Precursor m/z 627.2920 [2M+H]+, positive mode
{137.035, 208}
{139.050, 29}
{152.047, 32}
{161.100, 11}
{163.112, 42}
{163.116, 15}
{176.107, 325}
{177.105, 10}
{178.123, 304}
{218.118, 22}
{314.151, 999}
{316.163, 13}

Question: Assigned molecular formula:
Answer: C17H19N3O3
Question: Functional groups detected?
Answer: amide, methoxy, benzene ring, pyrrolidine, pyrimidine
Question: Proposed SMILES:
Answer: COc1ccc(C2CCCN2C(=O)Cn2cccnc2=O)cc1
Question: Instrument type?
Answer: Bruker timsTOF Pro 2
Question: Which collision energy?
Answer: 40 eV
Question: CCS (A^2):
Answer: 247.6
